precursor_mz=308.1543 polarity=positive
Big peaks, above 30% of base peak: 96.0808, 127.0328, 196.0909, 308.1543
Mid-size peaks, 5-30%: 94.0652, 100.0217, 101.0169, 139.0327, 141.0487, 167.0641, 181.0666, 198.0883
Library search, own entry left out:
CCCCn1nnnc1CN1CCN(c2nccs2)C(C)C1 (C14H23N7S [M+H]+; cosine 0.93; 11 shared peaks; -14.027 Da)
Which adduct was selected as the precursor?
[M+H]+
Formulas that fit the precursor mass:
C14H21N5OS (+1.1 ppm), C9H16F3N9 (-3.4 ppm), C12H26N3O2PS (-4.3 ppm), C16H22ClN3O (+6.1 ppm), C10H21N5O6 (-7.0 ppm); 23 CHNOPSFCl formulas within 10 ppm
Determine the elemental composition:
C14H21N5OS
Total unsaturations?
7
Suggested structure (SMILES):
CC(C)c1nc(CN2CCN(c3nccs3)C(C)C2)no1
Instrument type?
Bruker timsTOF Pro 2
Collision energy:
20/40/60 eV combined
CCS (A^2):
175.9
